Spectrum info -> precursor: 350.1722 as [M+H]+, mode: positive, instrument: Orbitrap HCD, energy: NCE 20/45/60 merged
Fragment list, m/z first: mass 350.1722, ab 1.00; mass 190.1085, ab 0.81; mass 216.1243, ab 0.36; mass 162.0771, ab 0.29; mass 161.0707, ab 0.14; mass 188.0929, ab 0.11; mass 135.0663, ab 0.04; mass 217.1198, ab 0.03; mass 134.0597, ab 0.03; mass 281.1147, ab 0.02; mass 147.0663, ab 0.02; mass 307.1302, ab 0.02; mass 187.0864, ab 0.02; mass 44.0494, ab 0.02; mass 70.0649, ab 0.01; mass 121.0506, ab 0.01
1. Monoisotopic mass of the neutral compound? 349.1651
2. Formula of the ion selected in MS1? C18H20N7O+
3. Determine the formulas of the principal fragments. 216.1243 C11H14N5+, 190.1085 C9H12N5+, 188.0929 C9H10N5+, 162.0771 C7H8N5+, 161.0707 C9H9N2O+
4. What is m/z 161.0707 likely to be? C9H9N2O+
5. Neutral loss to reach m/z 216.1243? C7H6N2O
6. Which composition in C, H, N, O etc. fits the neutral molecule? C18H19N7O
7. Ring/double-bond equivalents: 13
8. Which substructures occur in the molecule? aniline nitrogen; benzene ring; piperazine; imidazole; pyrimidine
9. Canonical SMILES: CCn1cnc2c(N3CCN(c4nc5ccccc5o4)CC3)ncnc21
